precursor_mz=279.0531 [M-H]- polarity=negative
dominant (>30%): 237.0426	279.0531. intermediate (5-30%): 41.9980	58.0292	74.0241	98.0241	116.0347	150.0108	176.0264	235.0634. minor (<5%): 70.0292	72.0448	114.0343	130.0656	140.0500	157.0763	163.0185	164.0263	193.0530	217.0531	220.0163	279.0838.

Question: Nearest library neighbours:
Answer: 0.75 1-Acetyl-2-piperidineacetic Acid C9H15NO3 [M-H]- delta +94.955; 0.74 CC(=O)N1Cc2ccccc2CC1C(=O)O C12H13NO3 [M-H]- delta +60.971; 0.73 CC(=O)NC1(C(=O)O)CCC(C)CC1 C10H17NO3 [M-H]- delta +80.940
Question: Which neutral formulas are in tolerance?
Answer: C8H13ClF4N2O2 (+0.7 ppm), C10H17Cl2F3O (-1.7 ppm), C12H10F2N4S (+3.4 ppm), C13H13ClN2O3 (-3.9 ppm); 23 CHNOPSFCl formulas within 5 ppm
Question: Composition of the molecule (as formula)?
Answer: C13H13ClN2O3
Question: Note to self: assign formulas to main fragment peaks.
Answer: 237.0426 C11H10ClN2O2-, 235.0634 C12H12ClN2O-, 150.0108 C8H5ClN-, 74.0241 C2H4NO2-, 58.0292 C2H4NO-
Question: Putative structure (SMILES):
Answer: [nH]1cc(CC(NC(C)=O)C(=O)O)c2cccc(Cl)c12
Question: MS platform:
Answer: Orbitrap ID-X
Question: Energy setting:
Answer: stepped or merged NCE 20/30/60
